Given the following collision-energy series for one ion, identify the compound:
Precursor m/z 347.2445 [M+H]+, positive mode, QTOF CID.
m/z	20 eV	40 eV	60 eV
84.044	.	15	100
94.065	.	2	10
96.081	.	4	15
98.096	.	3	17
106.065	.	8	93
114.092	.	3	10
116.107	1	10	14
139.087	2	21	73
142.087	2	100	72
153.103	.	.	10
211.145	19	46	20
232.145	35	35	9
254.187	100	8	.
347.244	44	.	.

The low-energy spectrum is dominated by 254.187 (C13H24N3O2+), the high-energy spectrum by 84.044 (C4H6NO+).
Peak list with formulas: 254.187 C13H24N3O2+; 232.145 C13H18N3O+; 211.145 C11H19N2O2+; 142.087 C7H12NO2+; 139.087 C7H11N2O+; 116.107 C6H14NO+; 114.092 C6H12NO+; 106.065 C7H8N+. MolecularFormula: C19H30N4O2. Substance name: 2,6-dimethyl-N-{1-[2-(pyridin-4-yl)ethyl]piperidin-4-yl}morpholine-4-carboxamide. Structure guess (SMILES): CC1CN(C(=O)NC2CCN(CCc3ccncc3)CC2)CC(C)O1.
